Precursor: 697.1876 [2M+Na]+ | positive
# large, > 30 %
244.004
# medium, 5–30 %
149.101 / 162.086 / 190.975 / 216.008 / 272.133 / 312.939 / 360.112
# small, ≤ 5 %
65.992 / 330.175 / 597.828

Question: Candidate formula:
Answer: C16H17ClFN3O2
Question: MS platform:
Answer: Bruker timsTOF Pro 2
Question: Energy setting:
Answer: 60 eV
Question: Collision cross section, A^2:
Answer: 240.4
